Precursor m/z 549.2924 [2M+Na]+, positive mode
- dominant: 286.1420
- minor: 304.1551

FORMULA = C15H21NO3
INSTRUMENT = Bruker timsTOF Pro 2
COLLISION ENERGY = 20/40/60 eV combined
CCS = 252.5
